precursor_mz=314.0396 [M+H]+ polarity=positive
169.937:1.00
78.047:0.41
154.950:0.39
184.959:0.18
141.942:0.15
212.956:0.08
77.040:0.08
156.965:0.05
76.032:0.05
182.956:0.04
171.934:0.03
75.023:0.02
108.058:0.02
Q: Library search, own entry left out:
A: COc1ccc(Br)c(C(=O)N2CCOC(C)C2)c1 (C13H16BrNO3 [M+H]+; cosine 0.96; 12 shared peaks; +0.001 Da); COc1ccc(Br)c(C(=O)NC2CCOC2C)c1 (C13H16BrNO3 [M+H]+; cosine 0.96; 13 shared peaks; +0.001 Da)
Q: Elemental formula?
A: C13H16BrNO3
Q: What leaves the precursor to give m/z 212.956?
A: C5H11NO
Q: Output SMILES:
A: COc1ccc(Br)c(C(=O)NCC2CCCO2)c1
Q: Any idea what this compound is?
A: 2-bromo-5-methoxy-N-[(oxolan-2-yl)methyl]benzamide
Q: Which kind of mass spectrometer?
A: Bruker timsTOF Pro 2
Q: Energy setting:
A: 60 eV
Q: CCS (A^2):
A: 160.0
